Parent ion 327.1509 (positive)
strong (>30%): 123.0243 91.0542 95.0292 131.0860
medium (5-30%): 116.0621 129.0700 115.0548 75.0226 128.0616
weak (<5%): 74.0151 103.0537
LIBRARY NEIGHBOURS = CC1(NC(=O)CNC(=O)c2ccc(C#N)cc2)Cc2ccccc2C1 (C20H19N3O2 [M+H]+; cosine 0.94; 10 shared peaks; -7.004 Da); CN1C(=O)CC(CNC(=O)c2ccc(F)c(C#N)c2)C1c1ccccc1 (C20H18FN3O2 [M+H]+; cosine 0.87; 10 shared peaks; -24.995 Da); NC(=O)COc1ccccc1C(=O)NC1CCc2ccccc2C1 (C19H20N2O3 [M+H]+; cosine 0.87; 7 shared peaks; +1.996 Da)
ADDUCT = [M+H]+
CANDIDATE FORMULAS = C20H23O2P (+0.2 ppm), C19H19FN2O2 (+1.7 ppm), C16H23FN2O2S (-8.6 ppm); 42 CHNOPSFCl formulas within 10 ppm
FORMULA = C19H19FN2O2
PRECURSOR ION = C19H20FN2O2+
DIAGNOSTIC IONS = 91.0542 = benzyl/tropylium
GROUPS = amide; benzene ring; aryl fluoride
SMILES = CC1(NC(=O)CNC(=O)c2cccc(F)c2)Cc2ccccc2C1
INSTRUMENT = Bruker timsTOF Pro 2
COLLISION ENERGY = 60 eV
CCS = 182.8
